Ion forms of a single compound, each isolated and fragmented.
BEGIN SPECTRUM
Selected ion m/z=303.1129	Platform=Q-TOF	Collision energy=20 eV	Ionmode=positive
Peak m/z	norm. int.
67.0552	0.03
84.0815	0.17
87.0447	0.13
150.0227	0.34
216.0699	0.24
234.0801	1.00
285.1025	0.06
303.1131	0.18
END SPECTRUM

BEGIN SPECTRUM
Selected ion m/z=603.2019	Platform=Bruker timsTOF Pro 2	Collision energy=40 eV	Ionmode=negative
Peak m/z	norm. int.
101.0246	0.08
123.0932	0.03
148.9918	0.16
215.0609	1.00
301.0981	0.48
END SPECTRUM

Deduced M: 302.1056 from 303.1129 as [M+H]+; 302.1046 from 603.2019 as [2M-H]-.
FORMULA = C11H18N4O4S
FRAGMENTS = from the [M+H]+ precursor, 234.0801 C9H16NO4S+, 216.0699 C9H14NO3S+, 150.0227 C4H8NO3S+, 87.0447 C4H7O2+, 84.0815 C5H10N+
SMILES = O=C(O)CCCS(=O)(=O)N1CCCC(n2ccnn2)C1
